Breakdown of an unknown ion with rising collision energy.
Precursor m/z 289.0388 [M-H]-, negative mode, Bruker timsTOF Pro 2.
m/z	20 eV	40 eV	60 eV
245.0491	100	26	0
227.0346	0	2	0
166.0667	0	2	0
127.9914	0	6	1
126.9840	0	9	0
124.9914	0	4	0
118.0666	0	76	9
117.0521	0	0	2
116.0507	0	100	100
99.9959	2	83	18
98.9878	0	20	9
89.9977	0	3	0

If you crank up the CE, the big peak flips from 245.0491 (C13H10ClN2O-) to 116.0507 (C8H6N-).
Exercise: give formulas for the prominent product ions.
245.0491 C13H10ClN2O-; 118.0666 C8H8N-; 116.0507 C8H6N-; 99.9959 C4H3ClN-; 98.9878 C4H2ClN-
Best-fit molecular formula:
C14H11ClN2O3
Best-matching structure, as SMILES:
O=C(O)C1CN(C(=O)c2cc(Cl)c[nH]2)c2ccccc21
